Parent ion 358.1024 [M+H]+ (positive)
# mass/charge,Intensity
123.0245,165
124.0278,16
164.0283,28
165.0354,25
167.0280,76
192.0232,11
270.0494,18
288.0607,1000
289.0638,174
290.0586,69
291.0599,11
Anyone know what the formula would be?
C18H16FN3O2S
What's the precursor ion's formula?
C18H17FN3O2S+
For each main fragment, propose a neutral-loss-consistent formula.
288.0607 C14H11FN3OS+, 123.0245 C7H4FO+
Which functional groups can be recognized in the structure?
amide; benzene ring; thiazole; aryl fluoride
Give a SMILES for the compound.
CCCC(=O)Nc1nc2ccc(NC(=O)c3ccccc3F)cc2s1
Instrument:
Bruker timsTOF Pro 2
Collision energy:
40 eV
Collision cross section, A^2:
189.4
